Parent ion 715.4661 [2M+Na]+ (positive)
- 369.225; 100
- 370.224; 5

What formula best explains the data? C19H30N4O2
Instrument: Bruker timsTOF Pro 2
CE: stepped 20/40/60 eV
Collision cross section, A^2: 269.5
